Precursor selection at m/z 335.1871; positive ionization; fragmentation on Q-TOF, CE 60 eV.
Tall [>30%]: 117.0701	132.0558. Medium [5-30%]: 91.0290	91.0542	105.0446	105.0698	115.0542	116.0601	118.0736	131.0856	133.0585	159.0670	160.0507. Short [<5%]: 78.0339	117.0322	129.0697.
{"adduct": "[M+H]+", "formula": "C20H22N4O", "smiles": "Cn1cnc2c(C(=O)NCC3CCc4ccccc4CC3)ccnc21"}
